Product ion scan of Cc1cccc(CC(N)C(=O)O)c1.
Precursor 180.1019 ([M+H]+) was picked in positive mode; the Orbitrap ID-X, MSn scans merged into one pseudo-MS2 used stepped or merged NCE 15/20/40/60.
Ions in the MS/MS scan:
strong (>30%): 134.096 [C9H12N+]
medium (5-30%): 89.039 [C7H5+] 91.054 [C7H7+] 105.070 [C8H9+] 115.054 [C9H7+] 117.070 [C9H9+] 118.065 [C8H8N+] 119.073 [C8H9N+] 145.065 [C10H9O+] 163.075 [C10H11O2+] 180.102 [C10H14NO2+]
weak (<5%): 63.023 65.038 93.070 [C7H9+] 95.049 104.049 121.065 [C8H9O+]
